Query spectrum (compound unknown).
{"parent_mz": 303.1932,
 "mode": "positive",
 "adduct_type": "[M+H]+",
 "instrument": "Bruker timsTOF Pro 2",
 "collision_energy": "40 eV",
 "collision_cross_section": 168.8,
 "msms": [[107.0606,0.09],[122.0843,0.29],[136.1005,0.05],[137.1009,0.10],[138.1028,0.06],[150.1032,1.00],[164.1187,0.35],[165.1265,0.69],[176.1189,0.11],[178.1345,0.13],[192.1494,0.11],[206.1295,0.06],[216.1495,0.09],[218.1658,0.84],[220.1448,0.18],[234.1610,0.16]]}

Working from [M+H]+: M = 303.1932 - 1.0073 = 302.1859 Da.
16 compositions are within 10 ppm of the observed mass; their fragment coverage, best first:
C15H22N6O +1.4 ppm, 98%
C12H23FN6O2 -2.4 ppm, 89%
C13H27N4O2P -4.1 ppm, 64%
C12H26N6OS -9.8 ppm, 64%
Fragment-based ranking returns C15H22N6O; error = +1.4 ppm, RDBE = 8.
Fragment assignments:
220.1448 C12H18N3O+, loss of C3H5N3
218.1658 C13H20N3+, loss of C2H3N3O
164.1187 C9H14N3+, loss of C6H9N3O
150.1032 C8H12N3+, loss of C7H11N3O
122.0843 C7H10N2+, loss of C8H13N4O
It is 1-(6-ethyl-2-methylpyrimidin-4-yl)-3-[(1H-1,2,3-triazol-1-yl)methyl]piperidin-3-ol, C15H22N6O; SMILES string C(n1ccnn1)C1(O)CCCN(c2cc(CC)nc(C)n2)C1.
